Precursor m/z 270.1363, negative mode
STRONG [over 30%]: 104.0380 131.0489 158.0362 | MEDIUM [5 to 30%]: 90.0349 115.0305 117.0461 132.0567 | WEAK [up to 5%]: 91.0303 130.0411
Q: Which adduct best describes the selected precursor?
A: [M-H]-
Q: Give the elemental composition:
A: C14H17N5O
Q: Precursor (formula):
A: C14H16N5O-
Q: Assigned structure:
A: O=C(Nc1cccc(-n2cnnn2)c1)C1CCCCC1
Q: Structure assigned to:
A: N-[3-(1H-1,2,3,4-tetrazol-1-yl)phenyl]cyclohexanecarboxamide
Q: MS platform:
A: Bruker timsTOF Pro 2
Q: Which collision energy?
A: 60 eV
Q: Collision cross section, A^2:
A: 168.2
